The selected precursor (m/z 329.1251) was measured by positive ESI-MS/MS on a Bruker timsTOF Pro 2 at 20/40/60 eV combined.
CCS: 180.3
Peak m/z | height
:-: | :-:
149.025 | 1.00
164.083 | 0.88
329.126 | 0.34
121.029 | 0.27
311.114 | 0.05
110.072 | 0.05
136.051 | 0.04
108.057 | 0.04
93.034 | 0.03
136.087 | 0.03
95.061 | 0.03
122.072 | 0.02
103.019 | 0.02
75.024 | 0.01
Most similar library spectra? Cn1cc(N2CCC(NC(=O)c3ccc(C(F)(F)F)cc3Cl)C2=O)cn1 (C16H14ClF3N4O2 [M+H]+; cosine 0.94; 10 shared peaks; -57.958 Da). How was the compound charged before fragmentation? [M+H]+. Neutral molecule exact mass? 328.1172. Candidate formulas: C11H19F3N4O2S (-0.8 ppm), C16H16N4O4 (+2.0 ppm), C12H22ClFN2O5 (-7.0 ppm); 57 CHNOPSFCl formulas within 10 ppm. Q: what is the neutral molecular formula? C16H16N4O4. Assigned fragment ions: 311.114 C16H15N4O3+; 164.083 C8H10N3O+; 149.025 C8H5O3+; 136.051 C6H6N3O+; 121.029 C7H5O2+; 110.072 C5H8N3+; 108.057 C5H6N3+; 93.034 C6H5O+. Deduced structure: Cn1cc(N2CCC(NC(=O)c3ccc(C(=O)O)cc3)C2=O)cn1.
